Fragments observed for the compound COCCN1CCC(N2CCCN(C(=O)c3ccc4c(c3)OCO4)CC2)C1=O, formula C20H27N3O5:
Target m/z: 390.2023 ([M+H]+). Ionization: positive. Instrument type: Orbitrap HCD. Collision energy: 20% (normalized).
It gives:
BIG PEAKS at m/z 390.202.
MID-SIZE PEAKS at m/z 149.023 206.081 224.176 275.139.
SMALL PEAKS at m/z 199.144 240.171.
